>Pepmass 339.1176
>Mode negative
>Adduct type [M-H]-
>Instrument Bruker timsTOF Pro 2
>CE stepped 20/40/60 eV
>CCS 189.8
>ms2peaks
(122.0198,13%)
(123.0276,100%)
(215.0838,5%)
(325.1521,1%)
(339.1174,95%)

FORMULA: C19H20N2O2S
GROUPS: amide, lactam, benzene ring, thiophene
SMILES: O=C(Nc1cccc(CN2CCCC2=O)c1)c1sccc1C1CC1
